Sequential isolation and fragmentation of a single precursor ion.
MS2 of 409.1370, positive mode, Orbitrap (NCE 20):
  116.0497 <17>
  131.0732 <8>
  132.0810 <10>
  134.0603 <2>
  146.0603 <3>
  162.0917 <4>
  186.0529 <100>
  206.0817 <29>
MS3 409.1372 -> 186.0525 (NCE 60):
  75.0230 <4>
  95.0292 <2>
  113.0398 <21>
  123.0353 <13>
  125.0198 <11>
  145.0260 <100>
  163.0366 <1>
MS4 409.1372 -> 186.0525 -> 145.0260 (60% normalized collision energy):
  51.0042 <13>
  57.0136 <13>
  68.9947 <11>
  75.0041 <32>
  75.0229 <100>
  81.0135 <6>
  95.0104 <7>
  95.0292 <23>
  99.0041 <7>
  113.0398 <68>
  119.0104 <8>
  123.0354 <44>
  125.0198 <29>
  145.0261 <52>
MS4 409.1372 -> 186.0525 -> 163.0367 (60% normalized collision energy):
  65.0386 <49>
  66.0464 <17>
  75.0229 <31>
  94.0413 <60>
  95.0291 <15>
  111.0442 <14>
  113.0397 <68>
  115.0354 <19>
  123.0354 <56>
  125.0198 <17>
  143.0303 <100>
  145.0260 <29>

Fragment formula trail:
C20H20F3N2O4+ -(C11H13NO4)-> C9H7F3N+ -(C2H3N)-> C7H4F3+
- Ion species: [M+H]+
- From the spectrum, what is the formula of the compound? C20H19F3N2O4
- Likely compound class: Benzenoids > Benzene and substituted derivatives > Trifluoromethylbenzenes
- Propose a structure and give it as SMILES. CON=C(C(=O)OC)c1ccccc1CON=C(C)c1cccc(C(F)(F)F)c1
- Can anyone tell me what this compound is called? Trifloxystrobin
